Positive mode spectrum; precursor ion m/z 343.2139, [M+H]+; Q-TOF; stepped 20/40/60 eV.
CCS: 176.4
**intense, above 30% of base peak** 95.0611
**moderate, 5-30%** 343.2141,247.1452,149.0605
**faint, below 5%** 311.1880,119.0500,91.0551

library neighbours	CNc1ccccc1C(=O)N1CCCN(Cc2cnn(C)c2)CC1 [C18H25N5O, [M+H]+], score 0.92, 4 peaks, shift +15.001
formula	C19H26N4O2
precursor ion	C19H27N4O2+
fragments	247.1452 C14H19N2O2+; 149.0605 C9H9O2+; 95.0611 C5H7N2+
smiles	COCc1ccccc1C(=O)N1CCCN(Cc2cnn(C)c2)CC1
